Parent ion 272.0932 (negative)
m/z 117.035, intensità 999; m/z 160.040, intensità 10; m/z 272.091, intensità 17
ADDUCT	[M-H]-
NEUTRAL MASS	273.1001
FORMULA	C15H15NO4
FRAGMENTS	117.035 C8H5O-
GROUPS	carboxylic acid, amide, benzene ring, furan
SMILES	O=C(NC1CCCC1C(=O)O)c1cc2ccccc2o1
INSTRUMENT	Bruker timsTOF Pro 2
COLLISION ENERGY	40 eV
CCS	168.4
